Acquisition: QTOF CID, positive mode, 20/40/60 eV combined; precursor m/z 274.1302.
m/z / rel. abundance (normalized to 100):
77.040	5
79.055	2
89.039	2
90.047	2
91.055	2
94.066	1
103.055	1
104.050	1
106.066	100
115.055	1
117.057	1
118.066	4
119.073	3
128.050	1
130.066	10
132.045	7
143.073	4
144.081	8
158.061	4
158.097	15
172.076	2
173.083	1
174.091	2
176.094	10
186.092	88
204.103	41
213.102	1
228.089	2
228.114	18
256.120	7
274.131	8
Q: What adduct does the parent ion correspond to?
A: [M+H]+
Q: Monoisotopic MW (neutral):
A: 273.1226
Q: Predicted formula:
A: C13H15N5O2
Q: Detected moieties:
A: amide; alcohol; benzene ring
Q: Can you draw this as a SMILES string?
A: O=C(Nc1ccc(Cc2nnn[nH]2)cc1)C1(O)CCC1
